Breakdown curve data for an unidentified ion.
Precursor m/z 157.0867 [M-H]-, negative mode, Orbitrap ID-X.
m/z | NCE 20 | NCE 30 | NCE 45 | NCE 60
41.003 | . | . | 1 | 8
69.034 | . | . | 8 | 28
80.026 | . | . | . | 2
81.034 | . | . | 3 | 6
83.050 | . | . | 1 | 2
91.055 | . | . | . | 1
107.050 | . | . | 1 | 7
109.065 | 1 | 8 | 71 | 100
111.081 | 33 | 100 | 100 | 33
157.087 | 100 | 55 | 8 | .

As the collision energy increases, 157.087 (C8H13O3-) gives way to 109.065 (C7H9O-) as the dominant ion.
Q: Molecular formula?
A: C8H14O3
Q: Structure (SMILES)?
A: CC1CCC(O)(C(=O)O)CC1
